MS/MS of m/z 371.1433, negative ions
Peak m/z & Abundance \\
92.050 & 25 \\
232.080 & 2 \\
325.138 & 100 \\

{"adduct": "[M+HCOO]-", "formula": "C19H22N2OS", "fragments": "325.138 C19H21N2OS-; 92.050 C6H6N-", "smiles": "S=C(NCC1(c2ccccc2)CCOCC1)Nc1ccccc1", "instrument": "Orbitrap ID-X", "collision_energy": "merged NCE 15/20/60"}
